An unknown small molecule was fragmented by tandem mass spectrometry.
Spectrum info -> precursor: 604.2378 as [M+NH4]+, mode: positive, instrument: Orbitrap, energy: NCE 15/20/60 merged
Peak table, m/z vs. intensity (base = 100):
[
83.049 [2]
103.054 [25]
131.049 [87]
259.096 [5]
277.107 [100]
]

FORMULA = C30H34O12
SMILES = CC1OC(OCC2OC(OC(=O)C=Cc3ccccc3)C(O)C(O)C2O)C(O)C(OC(=O)C=Cc2ccccc2)C1O
